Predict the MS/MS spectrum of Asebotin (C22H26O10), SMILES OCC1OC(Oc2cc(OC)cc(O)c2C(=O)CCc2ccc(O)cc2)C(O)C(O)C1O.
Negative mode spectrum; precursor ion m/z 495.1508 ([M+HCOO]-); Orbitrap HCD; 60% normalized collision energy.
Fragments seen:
big peaks (30-100%): 287.091, 243.102, 152.012, 125.025, 166.027. mid-size peaks (5-30%): 269.081, 254.058, 203.071, 81.035, 151.004, 122.037, 272.068, 225.092, 83.014, 228.079. small peaks (0-5%): 124.017.
